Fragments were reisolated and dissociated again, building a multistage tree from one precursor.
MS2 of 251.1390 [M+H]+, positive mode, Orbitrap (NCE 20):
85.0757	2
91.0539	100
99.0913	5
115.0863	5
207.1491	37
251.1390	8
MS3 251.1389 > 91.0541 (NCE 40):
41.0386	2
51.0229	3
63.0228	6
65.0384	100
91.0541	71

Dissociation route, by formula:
C13H19N2O3+ -(C6H12N2O3)-> C7H7+
FORMULA	C13H18N2O3
SMILES	O=C(OCc1ccccc1)N1CCNCC1CO
